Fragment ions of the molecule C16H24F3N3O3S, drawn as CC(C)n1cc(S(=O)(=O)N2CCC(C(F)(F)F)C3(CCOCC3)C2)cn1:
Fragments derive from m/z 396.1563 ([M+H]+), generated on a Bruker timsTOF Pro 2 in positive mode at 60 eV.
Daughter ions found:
(130.9914 100),(178.0845 26),(82.0652 11),(83.0238 11),(176.0688 11),(206.1158 10)
(194.1159 8),(177.0750 7),(164.0694 7),(152.0682 7),(180.0993 6),(132.9871 6)
